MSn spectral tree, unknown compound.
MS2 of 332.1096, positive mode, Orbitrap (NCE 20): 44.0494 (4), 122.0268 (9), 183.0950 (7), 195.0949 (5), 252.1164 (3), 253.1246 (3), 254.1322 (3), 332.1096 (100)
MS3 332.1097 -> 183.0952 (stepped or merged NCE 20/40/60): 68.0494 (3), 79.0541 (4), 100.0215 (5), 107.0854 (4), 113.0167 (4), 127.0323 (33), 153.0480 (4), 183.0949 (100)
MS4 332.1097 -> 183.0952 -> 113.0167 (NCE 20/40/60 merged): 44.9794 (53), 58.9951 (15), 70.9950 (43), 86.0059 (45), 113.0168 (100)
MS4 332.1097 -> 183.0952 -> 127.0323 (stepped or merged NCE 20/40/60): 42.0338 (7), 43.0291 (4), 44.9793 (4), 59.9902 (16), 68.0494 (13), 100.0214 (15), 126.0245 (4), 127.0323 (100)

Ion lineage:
C13H22N3O3S2+ -(C4H7NO3S)-> C9H15N2S+ -(C5H10)-> C4H5N2S+
C13H22N3O3S2+ -(C4H7NO3S)-> C9H15N2S+ -(C4H8)-> C5H7N2S+
PRECURSOR_TYPE:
[M+H]+
What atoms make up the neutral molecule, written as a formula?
C13H21N3O3S2
Canonical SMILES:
CCC1CCc2nc(NC(=O)CN(C)S(C)(=O)=O)sc2C1
